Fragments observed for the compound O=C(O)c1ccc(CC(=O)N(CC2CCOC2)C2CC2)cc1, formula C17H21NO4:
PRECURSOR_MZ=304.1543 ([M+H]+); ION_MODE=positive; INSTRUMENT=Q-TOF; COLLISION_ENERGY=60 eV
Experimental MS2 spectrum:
tall (over 30%):
107.0498 [C7H7O+]; 135.0448 [C8H7O2+]
medium (5 to 30%):
77.0393 [C6H5+]
short (up to 5%):
79.0550 [C6H7+]
